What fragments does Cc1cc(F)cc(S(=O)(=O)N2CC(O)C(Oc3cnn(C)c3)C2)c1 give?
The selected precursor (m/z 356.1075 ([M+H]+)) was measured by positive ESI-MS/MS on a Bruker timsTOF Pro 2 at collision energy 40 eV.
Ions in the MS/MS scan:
big peaks (> 30 %): m/z 109.045 [C7H6F+]
mid-size peaks (5–30 %): m/z 99.056 [C4H7N2O+]; 137.052; 173.007 [C7H6FO2S+]
small peaks (≤ 5 %): m/z 83.029; 83.061 [C4H7N2+]; 86.061 [C4H8NO+]; 98.048 [C4H6N2O+]; 127.056; 149.072; 157.012 [C7H6FOS+]; 240.049 [C11H11FNO2S+]
Ion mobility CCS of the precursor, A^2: 179.9
